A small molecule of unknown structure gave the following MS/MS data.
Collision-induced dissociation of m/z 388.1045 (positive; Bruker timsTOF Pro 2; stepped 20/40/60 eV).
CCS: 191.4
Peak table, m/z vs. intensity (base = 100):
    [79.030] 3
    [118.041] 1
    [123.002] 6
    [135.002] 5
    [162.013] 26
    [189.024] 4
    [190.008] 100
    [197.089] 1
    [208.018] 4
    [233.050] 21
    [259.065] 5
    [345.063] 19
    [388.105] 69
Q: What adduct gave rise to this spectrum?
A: [M+H]+
Q: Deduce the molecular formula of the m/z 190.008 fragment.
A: C8H4N3OS+
Q: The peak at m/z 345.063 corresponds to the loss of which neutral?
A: C2H5N
Q: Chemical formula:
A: C18H15F2N5OS
Q: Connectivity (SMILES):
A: O=C(c1csc(-c2cnccn2)n1)N1CCN(c2cc(F)ccc2F)CC1
